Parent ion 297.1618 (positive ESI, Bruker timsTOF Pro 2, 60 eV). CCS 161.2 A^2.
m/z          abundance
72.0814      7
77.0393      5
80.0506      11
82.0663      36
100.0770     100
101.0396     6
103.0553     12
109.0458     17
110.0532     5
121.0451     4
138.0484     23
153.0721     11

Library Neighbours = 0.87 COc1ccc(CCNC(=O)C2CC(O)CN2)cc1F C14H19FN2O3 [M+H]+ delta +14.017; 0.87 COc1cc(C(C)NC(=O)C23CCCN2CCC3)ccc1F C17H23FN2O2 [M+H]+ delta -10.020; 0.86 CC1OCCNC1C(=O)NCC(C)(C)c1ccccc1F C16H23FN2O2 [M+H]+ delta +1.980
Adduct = [M+H]+
Neutral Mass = 296.1536
Formula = C15H21FN2O3
Diagnostic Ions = 109.0458 = fluorobenzyl
Rdbe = 6
Smiles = COc1ccc(CCNC(=O)C2NCCOC2C)cc1F
